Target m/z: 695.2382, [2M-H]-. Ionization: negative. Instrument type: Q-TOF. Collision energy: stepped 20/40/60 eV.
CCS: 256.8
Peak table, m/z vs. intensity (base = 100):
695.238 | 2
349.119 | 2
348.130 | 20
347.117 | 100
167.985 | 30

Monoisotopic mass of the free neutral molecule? 348.1232. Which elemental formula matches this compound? C14H19F3N4OS. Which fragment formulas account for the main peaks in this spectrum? 167.985 C3HF3N3S-. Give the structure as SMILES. FC(F)(F)c1nnc(NC(=O)NC2CCC3CCCCC3C2)s1. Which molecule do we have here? 1-(decahydronaphthalen-2-yl)-3-[5-(trifluoromethyl)-1,3,4-thiadiazol-2-yl]urea.
